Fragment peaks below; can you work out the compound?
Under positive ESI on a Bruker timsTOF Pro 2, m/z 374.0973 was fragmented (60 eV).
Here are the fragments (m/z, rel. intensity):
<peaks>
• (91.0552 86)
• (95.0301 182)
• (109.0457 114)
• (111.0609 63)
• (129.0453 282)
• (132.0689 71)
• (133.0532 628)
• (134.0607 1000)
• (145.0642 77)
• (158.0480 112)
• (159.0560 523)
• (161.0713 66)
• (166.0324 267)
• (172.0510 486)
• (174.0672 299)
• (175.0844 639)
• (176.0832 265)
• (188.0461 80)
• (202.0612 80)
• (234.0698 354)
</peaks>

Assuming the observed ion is [M+H]+, M is 374.0973 - 1.0073 = 373.0900 Da.
128 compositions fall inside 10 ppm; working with C18H16FN3O3S (+1.0 ppm; RDBE 12).
Given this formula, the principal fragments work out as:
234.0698 C11H12N3OS+, loss of C7H5FO2
111.0609 C7H8F+, loss of C11H9N3O3S
109.0457 C7H6F+, loss of C11H11N3O3S; fluorobenzyl
95.0301 C6H4F+, loss of C12H13N3O3S
Which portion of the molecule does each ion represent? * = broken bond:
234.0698 *c1ccc(-c2nsc(NC(=O)C(*)C)n2)cc1
95.0301 *c1ccc(F)cc1
The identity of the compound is COc1ccc(-c2nsc(NC(=O)C(C)Oc3ccc(F)cc3)n2)cc1, formula C18H16FN3O3S.
